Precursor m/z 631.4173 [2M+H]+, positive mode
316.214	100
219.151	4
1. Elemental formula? C17H25N5O
2. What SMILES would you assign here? CCc1nncn1CCNC(=O)NCc1c(C)cc(C)cc1C
3. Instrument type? Bruker timsTOF Pro 2
4. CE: 20 eV
5. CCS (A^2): 246.3
